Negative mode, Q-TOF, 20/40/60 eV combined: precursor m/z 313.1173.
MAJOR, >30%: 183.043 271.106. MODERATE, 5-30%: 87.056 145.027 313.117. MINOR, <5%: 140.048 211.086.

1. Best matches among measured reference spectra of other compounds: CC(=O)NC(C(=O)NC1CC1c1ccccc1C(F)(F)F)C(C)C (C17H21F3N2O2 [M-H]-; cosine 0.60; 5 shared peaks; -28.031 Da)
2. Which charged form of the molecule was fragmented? [M-H]-
3. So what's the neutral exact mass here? 314.1242
4. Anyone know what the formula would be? C15H17F3N2O2
5. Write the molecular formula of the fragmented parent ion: C15H16F3N2O2-
6. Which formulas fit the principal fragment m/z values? 271.106 C13H14F3N2O-; 183.043 C10H6F3-; 87.056 C3H7N2O-
7. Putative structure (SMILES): CC(=O)N(C)CC(=O)NC1CC1c1ccccc1C(F)(F)F
8. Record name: 2-(N-methylacetamido)-N-{2-[2-(trifluoromethyl)phenyl]cyclopropyl}acetamide
